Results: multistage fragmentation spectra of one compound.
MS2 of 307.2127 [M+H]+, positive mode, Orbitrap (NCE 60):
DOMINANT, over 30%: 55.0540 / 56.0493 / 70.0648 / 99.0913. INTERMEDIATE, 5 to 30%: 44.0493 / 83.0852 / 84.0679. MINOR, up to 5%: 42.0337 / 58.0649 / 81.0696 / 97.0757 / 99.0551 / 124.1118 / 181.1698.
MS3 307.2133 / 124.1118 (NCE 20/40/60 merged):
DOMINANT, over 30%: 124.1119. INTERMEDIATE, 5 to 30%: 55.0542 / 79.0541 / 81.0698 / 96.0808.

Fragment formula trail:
C16H27N4O2+, minus C8H13N3O2 gives C8H14N+
Formula: C16H26N4O2
Smiles: c1(NC(=O)CN2CCN(CC3(C)CCC3)CC2)cc(C)on1
